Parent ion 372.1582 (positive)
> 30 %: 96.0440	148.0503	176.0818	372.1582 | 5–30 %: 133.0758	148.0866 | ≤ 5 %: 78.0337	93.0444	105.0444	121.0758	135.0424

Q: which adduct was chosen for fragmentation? [M+H]+. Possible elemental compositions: C14H27FNO7P (0.0 ppm), C19H22ClN5O (-1.0 ppm), C16H31ClFNOS2 (-2.8 ppm), C16H22F5NO3 (-2.9 ppm), C20H17N7O (+3.9 ppm); 38 CHNOPSFCl formulas within 5 ppm. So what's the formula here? C19H22ClN5O. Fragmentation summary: 176.0818 C9H10N3O+; 148.0866 C8H10N3+; 148.0503 C7H6N3O+. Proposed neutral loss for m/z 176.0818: C10H13ClN2. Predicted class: Diazinanes / Piperazines. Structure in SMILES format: O=c1n(CCCN2CCN(c3cccc(Cl)c3)CC2)nc2ccccn12. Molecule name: trazodone. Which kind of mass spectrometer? Orbitrap ID-X. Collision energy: NCE 20/45/60 merged.
